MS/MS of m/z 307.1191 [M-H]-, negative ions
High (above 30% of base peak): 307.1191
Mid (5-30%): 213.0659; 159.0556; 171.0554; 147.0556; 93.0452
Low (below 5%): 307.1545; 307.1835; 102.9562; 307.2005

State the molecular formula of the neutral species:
C17H16N4O2
Inferred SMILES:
O=C(CCCc1nc(=O)c2ccccc2[nH]1)Nc1ccncc1
Instrument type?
Orbitrap ID-X
Collision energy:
20% (normalized)
